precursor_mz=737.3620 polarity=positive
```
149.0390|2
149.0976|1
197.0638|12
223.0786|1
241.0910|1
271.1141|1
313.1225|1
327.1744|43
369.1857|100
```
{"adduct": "[2M+H]+", "formula": "C18H28N2O4S", "groups": "amide; sulfonamide; benzene ring; piperazine", "smiles": "CCOc1ccc(C(C)(C)C)cc1S(=O)(=O)N1CCN(C(C)=O)CC1", "instrument": "Bruker timsTOF Pro 2", "collision_energy": "stepped 20/40/60 eV", "ccs": "270.3"}
